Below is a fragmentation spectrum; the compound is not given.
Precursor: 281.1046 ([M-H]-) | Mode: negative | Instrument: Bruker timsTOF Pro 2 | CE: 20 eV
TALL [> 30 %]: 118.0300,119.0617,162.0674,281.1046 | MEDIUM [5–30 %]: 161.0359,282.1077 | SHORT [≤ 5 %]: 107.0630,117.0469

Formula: C15H14N4O2
Smiles: O=C(c1cc2ncccc2o1)N1CCCC1c1ncc[nH]1
Name: 2-(1-{furo[3,2-b]pyridine-2-carbonyl}pyrrolidin-2-yl)-1H-imidazole
